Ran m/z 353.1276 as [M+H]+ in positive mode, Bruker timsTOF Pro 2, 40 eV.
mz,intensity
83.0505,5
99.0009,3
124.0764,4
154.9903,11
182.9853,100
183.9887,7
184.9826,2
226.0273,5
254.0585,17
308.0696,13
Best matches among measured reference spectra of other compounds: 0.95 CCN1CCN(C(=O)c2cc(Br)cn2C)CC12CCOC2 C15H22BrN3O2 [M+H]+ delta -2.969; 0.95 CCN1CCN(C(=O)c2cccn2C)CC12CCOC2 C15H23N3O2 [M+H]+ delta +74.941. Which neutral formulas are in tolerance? C13H22F2N4OS2 (0.0 ppm), C17H21ClN2O4 (+3.8 ppm), C14H25Cl2F3O2 (+5.5 ppm), C12H22Cl2N6O2 (+6.2 ppm); 87 CHNOPSFCl formulas within 10 ppm. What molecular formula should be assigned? C17H21ClN2O4. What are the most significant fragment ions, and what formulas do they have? 308.0696 C15H15ClNO4+; 254.0585 C12H13ClNO3+; 182.9853 C8H4ClO3+; 154.9903 C7H4ClO2+; 83.0505 C5H7O+. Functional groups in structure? amide; tertiary amine; benzene ring; piperazine; aryl chloride. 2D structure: CCN1CCN(C(=O)c2cc(Cl)c3c(c2)OCO3)CC12CCOC2.
